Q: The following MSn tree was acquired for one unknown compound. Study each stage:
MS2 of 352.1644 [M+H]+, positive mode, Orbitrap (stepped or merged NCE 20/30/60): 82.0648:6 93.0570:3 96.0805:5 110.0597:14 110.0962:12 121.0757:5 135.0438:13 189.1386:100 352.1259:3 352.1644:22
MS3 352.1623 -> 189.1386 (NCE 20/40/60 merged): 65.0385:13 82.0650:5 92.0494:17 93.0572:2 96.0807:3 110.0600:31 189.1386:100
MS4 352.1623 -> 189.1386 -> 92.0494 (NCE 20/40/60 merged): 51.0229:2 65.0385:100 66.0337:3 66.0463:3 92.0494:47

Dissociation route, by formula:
C18H21F3N3O+ -(C6H4F3NO)-> C12H17N2+ -(C6H11N)-> C6H6N+
1. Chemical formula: C18H20F3N3O
2. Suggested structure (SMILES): FC(F)(F)c1cccc(OCC2CCN(Cc3ccccn3)CC2)n1
3. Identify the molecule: 2-({1-[(pyridin-2-yl)methyl]piperidin-4-yl}methoxy)-6-(trifluoromethyl)pyridine
